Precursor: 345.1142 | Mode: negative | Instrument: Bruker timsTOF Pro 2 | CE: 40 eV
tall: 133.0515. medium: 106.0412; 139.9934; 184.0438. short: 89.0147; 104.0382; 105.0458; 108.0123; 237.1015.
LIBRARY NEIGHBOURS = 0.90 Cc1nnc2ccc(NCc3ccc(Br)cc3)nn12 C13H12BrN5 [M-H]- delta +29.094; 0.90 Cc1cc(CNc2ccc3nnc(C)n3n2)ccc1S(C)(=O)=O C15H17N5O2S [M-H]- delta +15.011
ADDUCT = [M-H]-
CANDIDATE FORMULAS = C13H27ClO6S (-0.6 ppm), C15H18N6O2S (+0.8 ppm), C14H22F4O3S (-3.2 ppm), C16H19N4O3P (+5.8 ppm), C10H16F2N10S (-9.7 ppm); 88 CHNOPSFCl formulas within 10 ppm
FORMULA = C15H18N6O2S
PRECURSOR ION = C15H17N6O2S-
NAME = N,N-dimethyl-4-[({2-methyl-[1,2,4]triazolo[1,5-b]pyridazin-6-yl}amino)methyl]benzene-1-sulfonamide
SMILES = Cc1nc2ccc(NCc3ccc(S(=O)(=O)N(C)C)cc3)nn2n1
